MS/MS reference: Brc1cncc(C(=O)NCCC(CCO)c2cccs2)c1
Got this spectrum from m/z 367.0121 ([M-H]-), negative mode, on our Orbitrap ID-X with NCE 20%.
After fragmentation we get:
41.9981 138 CNO-
78.9185 77 Br-
198.9508 75 C6H4BrN2O-
210.0588 65 C10H12NO2S-
330.9908 46 C15H12BrN2S-
367.0119 999 C15H16BrN2O2S-
